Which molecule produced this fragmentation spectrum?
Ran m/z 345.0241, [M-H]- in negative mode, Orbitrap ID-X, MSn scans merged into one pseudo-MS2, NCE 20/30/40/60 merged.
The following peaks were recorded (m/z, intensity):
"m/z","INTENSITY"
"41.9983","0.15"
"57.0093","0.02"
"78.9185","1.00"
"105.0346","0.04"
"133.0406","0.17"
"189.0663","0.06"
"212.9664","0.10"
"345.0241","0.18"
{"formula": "C16H15BrN2O2", "rdbe": "10", "smiles": "O=C(CCc1ccccc1)NNC(=O)c1ccccc1Br"}
